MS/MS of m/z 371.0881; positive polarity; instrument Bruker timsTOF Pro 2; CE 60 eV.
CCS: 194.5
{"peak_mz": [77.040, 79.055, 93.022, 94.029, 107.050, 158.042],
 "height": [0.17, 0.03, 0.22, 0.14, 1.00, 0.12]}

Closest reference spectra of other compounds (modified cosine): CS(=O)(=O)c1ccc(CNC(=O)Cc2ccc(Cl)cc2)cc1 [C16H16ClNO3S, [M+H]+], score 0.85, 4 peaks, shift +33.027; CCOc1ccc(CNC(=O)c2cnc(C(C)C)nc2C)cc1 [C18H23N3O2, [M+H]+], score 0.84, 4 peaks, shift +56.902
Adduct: [M+H]+
Enter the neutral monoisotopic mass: 370.0799
Possible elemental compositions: C16H16F2N2O4S (+2.5 ppm), C16H11FN6O4 (-4.7 ppm), C11H21Cl2N6O2P (-8.8 ppm); 162 CHNOPSFCl formulas within 10 ppm
What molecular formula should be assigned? C16H16F2N2O4S
Fragmentation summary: 158.042 C7H6F2NO+, 94.029 C5H4NO+, 79.055 C6H7+
SMILES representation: CS(=O)(=O)c1ccc(CNC(=O)c2cccc(OCC(F)F)n2)cc1
Molecule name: 6-(2,2-difluoroethoxy)-N-[(4-methanesulfonylphenyl)methyl]pyridine-2-carboxamide
